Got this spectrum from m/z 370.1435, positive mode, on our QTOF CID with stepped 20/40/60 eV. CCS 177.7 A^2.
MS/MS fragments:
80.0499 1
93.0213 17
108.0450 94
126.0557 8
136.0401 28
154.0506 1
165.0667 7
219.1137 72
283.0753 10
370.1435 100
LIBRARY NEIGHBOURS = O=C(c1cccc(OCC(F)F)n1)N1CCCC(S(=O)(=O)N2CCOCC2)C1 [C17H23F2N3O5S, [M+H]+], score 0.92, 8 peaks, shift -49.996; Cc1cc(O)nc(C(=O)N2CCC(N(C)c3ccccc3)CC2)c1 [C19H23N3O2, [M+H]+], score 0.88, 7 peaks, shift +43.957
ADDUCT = [M+H]+
FORMULA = C16H23N3O5S
GROUPS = amide; methoxy; sulfonamide; pyridine; piperidine; morpholine
SMILES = COc1cccc(C(=O)N2CCCC(S(=O)(=O)N3CCOCC3)C2)n1
